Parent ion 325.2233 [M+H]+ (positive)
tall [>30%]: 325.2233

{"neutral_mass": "324.2161", "formula": "C16H28N4O3", "instrument": "Orbitrap ID-X", "collision_energy": "NCE 20"}
